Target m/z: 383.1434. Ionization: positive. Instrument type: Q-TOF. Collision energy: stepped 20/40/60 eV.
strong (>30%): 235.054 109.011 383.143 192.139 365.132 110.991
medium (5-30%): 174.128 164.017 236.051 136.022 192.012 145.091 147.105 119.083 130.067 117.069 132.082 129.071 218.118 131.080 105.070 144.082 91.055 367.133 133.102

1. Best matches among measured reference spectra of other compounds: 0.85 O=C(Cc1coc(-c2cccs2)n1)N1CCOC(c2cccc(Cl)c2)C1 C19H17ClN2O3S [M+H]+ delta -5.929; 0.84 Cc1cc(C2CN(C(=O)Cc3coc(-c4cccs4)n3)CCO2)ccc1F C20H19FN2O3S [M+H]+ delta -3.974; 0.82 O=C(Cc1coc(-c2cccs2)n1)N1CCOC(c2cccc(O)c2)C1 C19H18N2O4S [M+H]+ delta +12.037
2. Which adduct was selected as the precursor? [M+H]+
3. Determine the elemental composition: C21H22N2O3S
4. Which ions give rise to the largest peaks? 365.132 C21H21N2O2S+; 192.139 C12H18NO+; 192.012 C9H6NO2S+; 174.128 C12H16N+; 164.017 C8H6NOS+; 147.105 C10H13N+; 136.022 C7H6NS+; 130.067 C9H8N+
5. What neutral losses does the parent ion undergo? H2O (water) to 365.132
6. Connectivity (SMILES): CCc1ccc(C2CN(C(=O)Cc3coc(-c4cccs4)n3)CCO2)cc1
